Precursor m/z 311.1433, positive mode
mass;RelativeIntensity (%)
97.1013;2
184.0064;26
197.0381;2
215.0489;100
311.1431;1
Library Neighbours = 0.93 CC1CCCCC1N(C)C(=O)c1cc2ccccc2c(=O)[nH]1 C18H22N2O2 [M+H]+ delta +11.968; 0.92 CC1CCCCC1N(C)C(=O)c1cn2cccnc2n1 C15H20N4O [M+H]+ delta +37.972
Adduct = [M+H]+
Neutral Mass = 310.1351
Candidate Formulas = C20H19FO2 (-2.9 ppm), C15H22N2O3S (+2.9 ppm), C12H26N2O3S2 (-7.9 ppm); 35 CHNOPSFCl formulas within 10 ppm
Formula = C15H22N2O3S
Fragments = 215.0489 C8H11N2O3S+, 184.0064 C7H6NO3S+
Name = N-cycloheptyl-3-methanesulfonyl-N-methylpyridine-2-carboxamide
Smiles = CN(C(=O)c1ncccc1S(C)(=O)=O)C1CCCCCC1
Instrument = Bruker timsTOF Pro 2
Collision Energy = 20 eV
Ccs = 167.3
